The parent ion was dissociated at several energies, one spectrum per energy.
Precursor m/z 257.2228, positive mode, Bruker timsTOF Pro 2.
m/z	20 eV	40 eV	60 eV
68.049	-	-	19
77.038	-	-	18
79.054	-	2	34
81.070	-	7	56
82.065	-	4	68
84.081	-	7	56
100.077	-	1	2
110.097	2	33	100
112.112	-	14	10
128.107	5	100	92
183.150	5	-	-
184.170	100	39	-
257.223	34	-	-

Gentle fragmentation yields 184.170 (C11H22NO+) as the main ion, while stronger fragmentation makes 110.097 (C7H12N+) the main ion.
Question: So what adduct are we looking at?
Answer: [M+H]+
Question: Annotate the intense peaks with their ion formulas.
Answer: 184.170 C11H22NO+, 128.107 C7H14NO+, 112.112 C7H14N+, 110.097 C7H12N+, 84.081 C5H10N+, 82.065 C5H8N+, 81.070 C6H9+, 79.054 C6H7+
Question: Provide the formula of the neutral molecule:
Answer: C14H28N2O2
Question: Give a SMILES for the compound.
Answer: CC(C)COC1CCN(C(C)C(=O)N(C)C)CC1
Question: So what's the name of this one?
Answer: N,N-dimethyl-2-[4-(2-methylpropoxy)piperidin-1-yl]propanamide
